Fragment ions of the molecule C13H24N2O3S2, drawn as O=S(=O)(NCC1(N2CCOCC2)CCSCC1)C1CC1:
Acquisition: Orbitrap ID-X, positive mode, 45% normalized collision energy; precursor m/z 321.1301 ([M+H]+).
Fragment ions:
70.065	79	C4H8N+
79.054	297
81.033	116	C5H5O+
85.010	74	C4H5S+
88.075	886	C4H10NO+
101.041	44	C5H9S+
113.041	999	C6H9S+
134.027	84	C4H8NO2S+
219.092	36	C9H17NO3S+
234.062	54	C9H16NO2S2+
266.074	72	C9H18N2O3S2+
